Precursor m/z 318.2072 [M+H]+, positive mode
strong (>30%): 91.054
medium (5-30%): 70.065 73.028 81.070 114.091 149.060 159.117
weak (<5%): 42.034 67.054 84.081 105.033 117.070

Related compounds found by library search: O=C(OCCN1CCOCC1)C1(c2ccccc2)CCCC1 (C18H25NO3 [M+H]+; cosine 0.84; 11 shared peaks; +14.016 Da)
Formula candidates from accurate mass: C16H28FNO4 (-1.0 ppm), C19H27NO3 (+2.6 ppm), C17H29F2NS (+3.3 ppm); 5 CHNOPSFCl formulas within 5 ppm
Best-fit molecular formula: C19H27NO3
Peak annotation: 114.091 C6H12NO+; 91.054 C7H7+; 81.070 C6H9+
Which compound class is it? Oxazinanes / Morpholines
Structural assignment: O1CCN(CCOC(=O)C2(c3ccccc3)CCCCC2)CC1
MS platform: Orbitrap ID-X
Energy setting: NCE 60%
